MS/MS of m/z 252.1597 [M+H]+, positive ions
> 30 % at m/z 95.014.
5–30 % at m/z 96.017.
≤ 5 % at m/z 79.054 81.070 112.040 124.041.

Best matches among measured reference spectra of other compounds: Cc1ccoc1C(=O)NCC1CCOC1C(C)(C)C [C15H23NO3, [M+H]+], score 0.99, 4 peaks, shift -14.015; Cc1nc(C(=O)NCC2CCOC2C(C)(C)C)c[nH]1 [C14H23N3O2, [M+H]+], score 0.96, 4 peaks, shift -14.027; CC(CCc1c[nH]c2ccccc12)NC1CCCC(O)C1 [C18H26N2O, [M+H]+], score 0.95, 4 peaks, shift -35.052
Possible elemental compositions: C14H21NO3 (+1.1 ppm), C7H21N7OS (-1.6 ppm), C12H23F2NS (+2.0 ppm), C11H22FNO4 (-3.4 ppm), C9H22ClN5O (+4.5 ppm); 8 CHNOPSFCl formulas within 10 ppm
Give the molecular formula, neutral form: C14H21NO3
What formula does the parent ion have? C14H22NO3+
SMILES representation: N(CC1CCOC1C(C)(C)C)C(=O)c1ccco1
Name: N-{[(2S,3R)-2-tert-butyloxolan-3-yl]methyl}furan-2-carboxamide
Which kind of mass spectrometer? Bruker timsTOF Pro 2
CE: 40 eV
CCS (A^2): 155.1
